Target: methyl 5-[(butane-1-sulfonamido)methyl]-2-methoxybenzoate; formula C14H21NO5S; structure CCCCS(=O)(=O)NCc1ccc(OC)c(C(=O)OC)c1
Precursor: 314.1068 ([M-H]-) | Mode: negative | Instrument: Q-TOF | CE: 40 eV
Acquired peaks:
Peak m/z;abundance;assignment
63.963;34;O2S-
118.032;15;C4H8NOS-
165.055;19;C9H9O3-
176.035;100;C9H6NO3-
178.050;64;C9H8NO3-
225.012;10;
298.076;80;C13H16NO5S-
